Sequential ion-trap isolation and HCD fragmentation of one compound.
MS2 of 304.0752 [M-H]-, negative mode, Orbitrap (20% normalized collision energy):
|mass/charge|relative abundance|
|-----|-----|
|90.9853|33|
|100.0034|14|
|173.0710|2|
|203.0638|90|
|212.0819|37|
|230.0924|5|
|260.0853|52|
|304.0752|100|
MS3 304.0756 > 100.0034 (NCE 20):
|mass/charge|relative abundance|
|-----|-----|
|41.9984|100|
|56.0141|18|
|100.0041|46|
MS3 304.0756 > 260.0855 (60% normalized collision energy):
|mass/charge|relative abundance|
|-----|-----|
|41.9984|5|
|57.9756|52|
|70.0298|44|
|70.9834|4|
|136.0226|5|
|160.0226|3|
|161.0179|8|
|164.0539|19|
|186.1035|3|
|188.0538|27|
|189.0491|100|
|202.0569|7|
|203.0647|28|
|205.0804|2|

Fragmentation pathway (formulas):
C14H14N3O3S- -(C11H12N2S)-> C3H2NO3-
C14H14N3O3S- -(CO2)-> C13H14N3OS-
1. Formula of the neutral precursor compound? C14H15N3O3S
2. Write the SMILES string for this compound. Nc1c(C(=O)NCC(=O)O)sc2nc3c(cc12)CCCC3
